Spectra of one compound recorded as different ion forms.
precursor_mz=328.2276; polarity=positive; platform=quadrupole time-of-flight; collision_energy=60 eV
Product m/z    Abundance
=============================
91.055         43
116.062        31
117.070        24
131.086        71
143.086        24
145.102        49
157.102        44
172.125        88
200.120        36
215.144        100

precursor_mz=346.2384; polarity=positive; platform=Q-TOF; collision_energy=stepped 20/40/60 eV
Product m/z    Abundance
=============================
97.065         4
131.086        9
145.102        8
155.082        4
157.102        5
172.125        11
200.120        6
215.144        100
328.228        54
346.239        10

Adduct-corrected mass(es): 345.2309 from 328.2276 as [M+H-H2O]+; 345.2311 from 346.2384 as [M+H]+.
FORMULA	C21H31NO3
FRAGMENTS	from the [M+H]+ precursor, 328.228 C21H30NO2+; 215.144 C15H19O+; 172.125 C13H16+; 145.102 C11H13+; 131.086 C10H11+
SMILES	CC1(C)CCC(C)(C)c2cc(C(=O)NCC3(O)CCOCC3)ccc21
